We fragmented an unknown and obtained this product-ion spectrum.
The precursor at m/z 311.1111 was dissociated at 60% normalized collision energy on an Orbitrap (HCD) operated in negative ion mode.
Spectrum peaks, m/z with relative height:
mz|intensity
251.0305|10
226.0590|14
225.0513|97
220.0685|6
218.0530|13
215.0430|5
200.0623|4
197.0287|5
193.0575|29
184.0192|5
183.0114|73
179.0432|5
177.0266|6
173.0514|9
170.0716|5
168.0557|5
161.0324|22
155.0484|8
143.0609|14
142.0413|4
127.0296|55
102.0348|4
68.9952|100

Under [M-H]-, neutral M equals 311.1111 + 1.0073 = 312.1184 Da.
5 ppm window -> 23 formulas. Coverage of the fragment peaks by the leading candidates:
C7H12F4N10 +0.4 ppm, 53%
C17H14F2N4 -0.9 ppm, 54%
C12H20N6S2 -2.3 ppm, 50%
C14H15F3N4O -4.5 ppm, 98%
Unlike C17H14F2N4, C14H15F3N4O can explain m/z 68.9952, namely as CF3-.
The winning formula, C14H15F3N4O, shows a -4.5 ppm deviation and RDBE 8.
With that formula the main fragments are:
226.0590 C10H7F3N3-, loss of C4H7NO
193.0575 C10H7F2N2-, loss of C4H7FN2O
143.0609 C9H7N2-, loss of C5H7F3N2O
127.0296 C8H3N2-, loss of C6H11F3N2O
68.9952 CF3-, loss of C13H14N4O
These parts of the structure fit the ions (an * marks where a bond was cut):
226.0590 *N(C)c1nc(C(F)(F)F)nc2ccccc12
127.0296 *c1nc(*)c2ccccc2n1
68.9952 *C(F)(F)F
All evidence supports C14H15F3N4O with the connectivity CCNC(=O)CN(C)c1nc(C(F)(F)F)nc2ccccc12.
